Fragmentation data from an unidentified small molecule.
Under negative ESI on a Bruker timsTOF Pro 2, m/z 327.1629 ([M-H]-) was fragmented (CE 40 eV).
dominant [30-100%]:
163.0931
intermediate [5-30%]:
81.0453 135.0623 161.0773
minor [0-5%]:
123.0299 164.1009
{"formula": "C18H21FN4O", "smiles": "O=C(NCc1nncn1C1CC1)C1(c2cccc(F)c2)CCCC1", "name": "N-[(4-cyclopropyl-4H-1,2,4-triazol-3-yl)methyl]-1-(3-fluorophenyl)cyclopentane-1-carboxamide"}
